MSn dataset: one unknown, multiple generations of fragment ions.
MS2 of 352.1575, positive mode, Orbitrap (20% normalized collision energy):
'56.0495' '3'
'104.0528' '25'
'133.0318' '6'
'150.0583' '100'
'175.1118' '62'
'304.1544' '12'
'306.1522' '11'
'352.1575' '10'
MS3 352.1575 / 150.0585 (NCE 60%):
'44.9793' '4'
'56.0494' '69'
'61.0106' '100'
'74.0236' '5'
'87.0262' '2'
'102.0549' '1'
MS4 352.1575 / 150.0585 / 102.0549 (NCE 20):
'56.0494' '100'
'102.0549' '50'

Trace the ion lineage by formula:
C18H26NO4S+, minus C13H14O2 gives C5H12NO2S+, minus CH4S gives C4H8NO2+
So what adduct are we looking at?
[M+H]+
What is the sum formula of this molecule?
C18H25NO4S
Assigned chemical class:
Carboxylic acids and derivatives
Please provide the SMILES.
CSCCC(NC(=O)Cc1ccc2c(c1)CCC(C)(C)O2)C(=O)O
